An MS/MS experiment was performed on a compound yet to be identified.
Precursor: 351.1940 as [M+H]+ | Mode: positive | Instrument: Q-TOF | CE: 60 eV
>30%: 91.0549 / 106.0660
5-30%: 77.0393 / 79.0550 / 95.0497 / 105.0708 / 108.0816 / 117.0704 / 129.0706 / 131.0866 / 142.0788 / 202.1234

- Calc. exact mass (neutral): 350.1855
- The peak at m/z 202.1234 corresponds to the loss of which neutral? C6H7N5
- Are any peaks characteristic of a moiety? 91.0549 = benzyl/tropylium; 77.0393 = phenyl
- What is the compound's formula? C19H22N6O
- Which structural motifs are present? amide, benzene ring, pyrazole, pyrimidine
- Enter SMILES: Cn1ncc2c(NCc3cccc(NC(=O)C4CCCC4)c3)ncnc21
